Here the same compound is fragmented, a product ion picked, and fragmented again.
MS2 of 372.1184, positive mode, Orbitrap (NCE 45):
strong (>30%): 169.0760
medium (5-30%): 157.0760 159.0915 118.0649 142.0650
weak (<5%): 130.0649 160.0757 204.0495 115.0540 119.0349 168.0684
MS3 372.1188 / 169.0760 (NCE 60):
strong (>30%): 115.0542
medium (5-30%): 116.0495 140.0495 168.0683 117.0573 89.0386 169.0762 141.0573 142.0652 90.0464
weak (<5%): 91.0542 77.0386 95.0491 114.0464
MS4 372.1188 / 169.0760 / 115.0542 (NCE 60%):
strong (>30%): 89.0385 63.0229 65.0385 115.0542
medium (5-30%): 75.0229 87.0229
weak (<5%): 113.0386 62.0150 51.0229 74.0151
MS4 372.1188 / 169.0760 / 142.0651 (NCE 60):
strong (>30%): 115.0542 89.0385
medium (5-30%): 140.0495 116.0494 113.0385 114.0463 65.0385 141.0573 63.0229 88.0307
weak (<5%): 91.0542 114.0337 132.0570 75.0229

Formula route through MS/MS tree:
C17H13F3N7+, minus C6H4F3N5 gives C11H9N2+, minus C2H2N2 gives C9H7+
C17H13F3N7+, minus C6H4F3N5 gives C11H9N2+, minus CHN gives C10H8N+
- How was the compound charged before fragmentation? [M+H]+
- Suggest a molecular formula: C17H12F3N7
- Canonical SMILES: FC(F)(F)c1nc(N2Cc3cnn(-c4ccccc4)c3C2)c2[nH]cnc2n1
